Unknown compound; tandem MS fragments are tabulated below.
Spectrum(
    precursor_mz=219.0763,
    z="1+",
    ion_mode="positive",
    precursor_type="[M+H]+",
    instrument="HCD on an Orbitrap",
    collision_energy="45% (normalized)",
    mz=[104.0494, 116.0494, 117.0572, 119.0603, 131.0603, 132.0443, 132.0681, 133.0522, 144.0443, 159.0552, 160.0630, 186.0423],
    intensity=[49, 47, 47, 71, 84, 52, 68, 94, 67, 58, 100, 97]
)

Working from [M+H]+: M = 219.0763 - 1.0073 = 218.0690 Da.
Mass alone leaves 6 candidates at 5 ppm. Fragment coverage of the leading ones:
C9H12F2N2S +0.4 ppm, 28%
C11H10N2O3 -0.5 ppm, 100%
C8H14ClF3O +2.3 ppm, 0%
C7H14F3O2P +3.1 ppm, 0%
C6H11ClN6O +3.4 ppm, 0%
The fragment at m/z 160.0630 argues against C9H12F2N2S, since only C11H10N2O3 gives a fit, namely C9H8N2O+.
Fragment-based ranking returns C11H10N2O3; error = -0.5 ppm, RDBE = 8.
Candidate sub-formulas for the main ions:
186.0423 C10H6N2O2+, loss of CH5O
160.0630 C9H8N2O+, loss of C2H3O2
159.0552 C9H7N2O+, loss of C2H4O2
144.0443 C9H6NO+, loss of C2H5NO2
132.0681 C8H8N2+, loss of C3H3O3
131.0603 C8H7N2+, loss of C3H4O3
Fragment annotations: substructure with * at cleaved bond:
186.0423 *c1c(C(=O)O)cnn1-c1ccccc1
160.0630 *Oc1c(*)cnn1-c1ccccc1
159.0552 *Oc1c(*)cnn1-c1ccccc1
Conclusion: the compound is COc1c(C(=O)O)cnn1-c1ccccc1, formula C11H10N2O3.
